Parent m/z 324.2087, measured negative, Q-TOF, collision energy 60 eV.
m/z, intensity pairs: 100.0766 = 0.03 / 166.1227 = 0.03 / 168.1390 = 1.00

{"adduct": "[M-H]-", "formula": "C20H27N3O", "smiles": "CN(Cc1nc(-c2ccccc2)c[nH]1)C(=O)C(C)(C)C1CCCC1"}
